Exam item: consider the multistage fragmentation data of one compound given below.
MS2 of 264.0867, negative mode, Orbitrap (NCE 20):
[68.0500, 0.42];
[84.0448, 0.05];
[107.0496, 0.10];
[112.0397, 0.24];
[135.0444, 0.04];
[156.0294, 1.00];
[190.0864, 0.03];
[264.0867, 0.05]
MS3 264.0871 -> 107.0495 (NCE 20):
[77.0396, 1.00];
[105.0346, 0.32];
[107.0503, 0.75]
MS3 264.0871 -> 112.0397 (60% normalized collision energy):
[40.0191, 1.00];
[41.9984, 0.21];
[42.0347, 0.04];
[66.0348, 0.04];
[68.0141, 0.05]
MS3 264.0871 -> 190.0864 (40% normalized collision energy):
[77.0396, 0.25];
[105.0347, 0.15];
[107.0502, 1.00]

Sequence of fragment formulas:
C13H14NO5- -(C6H7NO4)-> C7H7O-
C13H14NO5- -(C8H8O3)-> C5H6NO2-
C13H14NO5- -(C2H2O3)-> C11H12NO2-
{"adduct": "[M-H]-", "formula": "C13H15NO5", "smiles": "O=C(O)C1COCCN1C(=O)OCc1ccccc1"}
